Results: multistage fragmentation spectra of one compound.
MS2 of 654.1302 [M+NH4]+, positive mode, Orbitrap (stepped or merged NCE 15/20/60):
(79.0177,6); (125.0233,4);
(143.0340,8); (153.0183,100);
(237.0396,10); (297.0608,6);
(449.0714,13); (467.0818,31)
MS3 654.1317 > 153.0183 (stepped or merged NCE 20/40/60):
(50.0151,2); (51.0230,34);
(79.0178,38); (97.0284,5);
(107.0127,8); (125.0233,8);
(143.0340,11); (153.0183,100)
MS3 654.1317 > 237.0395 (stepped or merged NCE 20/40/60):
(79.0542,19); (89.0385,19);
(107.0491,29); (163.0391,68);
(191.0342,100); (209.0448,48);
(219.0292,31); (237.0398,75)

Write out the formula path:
C27H28NO18+ -(C20H23NO14)-> C7H5O4+
C27H28NO18+ -(C16H19NO12)-> C11H9O6+
Q: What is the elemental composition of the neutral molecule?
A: C27H24O18
Q: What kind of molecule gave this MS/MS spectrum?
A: Phenylpropanoids and polyketides > Tannins
Q: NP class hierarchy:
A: Shikimates and Phenylpropanoids / Phenolic acids (C6-C1) / Gallotannins
Q: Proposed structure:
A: O=C(OCC1OC(OC(=O)c2cc(O)c(O)c(O)c2)C(OC(=O)c2cc(O)c(O)c(O)c2)C(O)C1O)c1cc(O)c(O)c(O)c1
Q: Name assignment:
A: 1,2,6-Trigalloylglucose
Q: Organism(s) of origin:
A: Punica granatum, Juglans mandshurica, Oenothera laciniata and 15 more
